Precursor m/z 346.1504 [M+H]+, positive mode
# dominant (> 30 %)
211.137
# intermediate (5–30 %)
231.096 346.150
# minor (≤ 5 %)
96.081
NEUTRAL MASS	345.1423
CANDIDATE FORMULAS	C12H24FNO9 (-1.1 ppm), C17H20FN5S (+2.3 ppm), C16H25ClFN3S (-3.0 ppm); 55 CHNOPSFCl formulas within 10 ppm
FORMULA	C17H20FN5S
SMILES	FCCn1ncnc1CN1CCCCC1c1nc2ccccc2s1
INSTRUMENT	Bruker timsTOF Pro 2
COLLISION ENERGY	20 eV
CCS	176.9
